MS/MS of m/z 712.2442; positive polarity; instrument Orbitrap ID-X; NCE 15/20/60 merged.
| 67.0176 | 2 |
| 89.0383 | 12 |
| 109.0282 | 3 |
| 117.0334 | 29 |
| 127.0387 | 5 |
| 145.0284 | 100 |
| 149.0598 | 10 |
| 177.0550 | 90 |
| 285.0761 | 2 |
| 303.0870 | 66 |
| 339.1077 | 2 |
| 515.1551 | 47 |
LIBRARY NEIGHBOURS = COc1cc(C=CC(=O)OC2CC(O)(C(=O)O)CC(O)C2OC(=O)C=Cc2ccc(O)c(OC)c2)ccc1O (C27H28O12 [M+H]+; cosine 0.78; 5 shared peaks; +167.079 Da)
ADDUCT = [M+NH4]+
FORMULA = C32H38O17
CLASS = Phenylpropanoids and polyketides > Cinnamic acids and derivatives > Hydroxycinnamic acids and derivatives
NP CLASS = Shikimates and Phenylpropanoids; Phenylpropanoids (C6-C3)
GROUPS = ester, phenol, alcohol, methoxy, glycoside, benzene ring
SMILES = COc1cc(C=CC(=O)OCC2OC(CO)(OC3OC(CO)C(O)C(O)C3O)C(OC(=O)C=Cc3ccc(O)c(OC)c3)C2O)ccc1O
NAME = helonioside A
MAIN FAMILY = Smilacaceae
